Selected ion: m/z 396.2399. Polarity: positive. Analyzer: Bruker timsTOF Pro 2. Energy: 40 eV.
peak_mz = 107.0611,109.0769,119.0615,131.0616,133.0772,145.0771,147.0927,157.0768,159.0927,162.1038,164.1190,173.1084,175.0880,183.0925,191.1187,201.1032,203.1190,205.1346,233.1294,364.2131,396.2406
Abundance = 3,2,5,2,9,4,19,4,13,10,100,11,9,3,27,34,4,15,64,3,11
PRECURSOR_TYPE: [M+H]+. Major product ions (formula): 233.1294 C13H17N2O2+, 205.1346 C12H17N2O+, 201.1032 C12H13N2O+, 191.1187 C11H15N2O+, 173.1084 C11H13N2+, 164.1190 C9H14N3+, 159.0927 C10H11N2+, 147.0927 C9H11N2+. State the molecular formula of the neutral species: C22H29N5O2. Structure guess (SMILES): O(C)CCn1nccc1C12CCC(C1)C2C(=O)N1CCC(c2ncccn2)CC1.
